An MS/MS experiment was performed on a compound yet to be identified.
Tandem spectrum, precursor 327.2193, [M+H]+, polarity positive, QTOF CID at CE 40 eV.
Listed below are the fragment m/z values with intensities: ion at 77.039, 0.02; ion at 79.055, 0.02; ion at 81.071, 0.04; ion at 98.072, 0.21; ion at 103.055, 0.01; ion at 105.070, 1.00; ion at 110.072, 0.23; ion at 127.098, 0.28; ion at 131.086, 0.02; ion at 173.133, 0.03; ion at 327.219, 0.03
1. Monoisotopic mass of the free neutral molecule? 326.2107
2. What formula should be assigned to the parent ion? C19H27N4O+
3. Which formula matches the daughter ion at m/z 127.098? C5H11N4+
4. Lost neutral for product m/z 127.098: C14H16O
5. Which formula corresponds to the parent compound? C19H26N4O
6. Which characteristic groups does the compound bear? amide; benzene ring
7. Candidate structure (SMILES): Cc1ccccc1C1(C(=O)NCc2nnc(C)n2C)CCCCC1
